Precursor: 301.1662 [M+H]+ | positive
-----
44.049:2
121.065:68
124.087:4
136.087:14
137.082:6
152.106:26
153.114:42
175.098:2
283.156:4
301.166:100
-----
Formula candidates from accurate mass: C8H22ClFN8O (0.0 ppm), C16H20N4O2 (+1.0 ppm), C11H23F3N4S (-2.1 ppm), C11H21ClN8 (+3.8 ppm); 12 CHNOPSFCl formulas within 5 ppm. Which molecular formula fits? C16H20N4O2. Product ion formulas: 153.114 C7H13N4+, 152.106 C7H12N4+, 121.065 C8H9O+. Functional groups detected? amide, methoxy, benzene ring, pyrimidine. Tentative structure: COc1ccc(CC(=O)NCc2ccnc(N(C)C)n2)cc1. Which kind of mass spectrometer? Orbitrap ID-X. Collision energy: merged NCE 20/30/45/60.
